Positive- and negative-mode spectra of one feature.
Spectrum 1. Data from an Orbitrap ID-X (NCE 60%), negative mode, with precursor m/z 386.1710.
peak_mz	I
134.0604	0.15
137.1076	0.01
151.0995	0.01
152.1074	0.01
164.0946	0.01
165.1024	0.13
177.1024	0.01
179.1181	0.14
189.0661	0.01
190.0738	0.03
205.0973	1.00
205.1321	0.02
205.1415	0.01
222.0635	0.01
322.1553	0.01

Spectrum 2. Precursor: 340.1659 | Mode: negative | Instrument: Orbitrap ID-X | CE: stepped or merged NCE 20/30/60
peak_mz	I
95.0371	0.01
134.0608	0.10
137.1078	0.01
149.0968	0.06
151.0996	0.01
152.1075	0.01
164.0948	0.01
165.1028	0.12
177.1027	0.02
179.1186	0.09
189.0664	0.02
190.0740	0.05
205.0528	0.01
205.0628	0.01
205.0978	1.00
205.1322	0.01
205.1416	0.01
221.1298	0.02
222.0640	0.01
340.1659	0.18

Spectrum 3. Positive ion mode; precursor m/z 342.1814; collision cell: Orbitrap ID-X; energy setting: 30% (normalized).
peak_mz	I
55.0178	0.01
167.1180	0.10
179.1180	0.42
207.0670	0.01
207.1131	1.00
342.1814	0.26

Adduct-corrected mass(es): 341.1728 from 386.1710 as [M+HCOO]-, 341.1732 from 340.1659 as [M-H]-, 341.1741 from 342.1814 as [M+H]+.
Which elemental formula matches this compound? C19H23N3O3. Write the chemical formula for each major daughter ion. from the [M+H]+ precursor, 207.1131 C11H15N2O2+; 179.1180 C10H15N2O+; 167.1180 C9H15N2O+. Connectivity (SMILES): CC(=O)c1cccc(NC(=O)Cn2c(C)nc(C(C)(C)C)cc2=O)c1.
